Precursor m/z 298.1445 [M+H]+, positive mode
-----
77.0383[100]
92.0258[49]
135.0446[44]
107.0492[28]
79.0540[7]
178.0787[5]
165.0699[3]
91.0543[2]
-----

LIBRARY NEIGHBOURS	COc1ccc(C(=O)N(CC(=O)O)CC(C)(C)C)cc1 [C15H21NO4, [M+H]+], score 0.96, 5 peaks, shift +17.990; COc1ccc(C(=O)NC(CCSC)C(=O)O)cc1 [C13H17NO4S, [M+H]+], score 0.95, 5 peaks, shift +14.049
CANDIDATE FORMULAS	C18H19NO3 (+2.5 ppm), C13H19F4NO2 (+6.8 ppm), C13H25F2NS2 (-8.2 ppm), C11H24FN3OS2 (+9.2 ppm); 26 CHNOPSFCl formulas within 10 ppm
FORMULA	C18H19NO3
FRAGMENTS	135.0446 C8H7O2+, 107.0492 C7H7O+, 92.0258 C6H4O+, 79.0540 C6H7+, 77.0383 C6H5+
SMILES	COc1ccc(C(=O)N2CCOC(c3ccccc3)C2)cc1
INSTRUMENT	Bruker timsTOF Pro 2
COLLISION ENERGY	60 eV
CCS	171.9
